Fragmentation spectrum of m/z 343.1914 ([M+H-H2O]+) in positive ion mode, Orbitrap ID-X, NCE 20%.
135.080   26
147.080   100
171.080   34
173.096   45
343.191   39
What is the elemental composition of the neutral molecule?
C21H28O5
What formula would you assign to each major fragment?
173.096 C12H13O+; 171.080 C12H11O+; 147.080 C10H11O+
Class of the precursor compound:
Lipids and lipid-like molecules > Steroids and steroid derivatives > Hydroxysteroids
Assigned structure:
CC12C=CC(=O)C=C1CCC1C2C(O)CC2(C)C1CCC2(O)C(=O)CO
Proposed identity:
prednisolone
